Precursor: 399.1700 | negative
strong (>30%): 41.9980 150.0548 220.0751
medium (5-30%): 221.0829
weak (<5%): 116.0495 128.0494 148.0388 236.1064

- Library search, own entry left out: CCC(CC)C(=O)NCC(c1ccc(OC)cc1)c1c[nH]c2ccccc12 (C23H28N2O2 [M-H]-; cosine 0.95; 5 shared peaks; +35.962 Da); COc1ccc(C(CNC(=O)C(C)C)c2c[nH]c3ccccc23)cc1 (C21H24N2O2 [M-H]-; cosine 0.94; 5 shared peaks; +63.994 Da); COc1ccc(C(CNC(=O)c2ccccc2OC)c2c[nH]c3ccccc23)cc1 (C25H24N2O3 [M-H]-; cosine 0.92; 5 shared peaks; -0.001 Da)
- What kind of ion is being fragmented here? [M-H]-
- Based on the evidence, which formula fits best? C25H24N2O3
- Is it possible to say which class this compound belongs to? Organoheterocyclic compounds > Indoles and derivatives
- What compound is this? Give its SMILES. COc1ccc(C(CNC(=O)c2cccc(OC)c2)c2c[nH]c3ccccc23)cc1
- MS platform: Orbitrap ID-X
- Collision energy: NCE 45
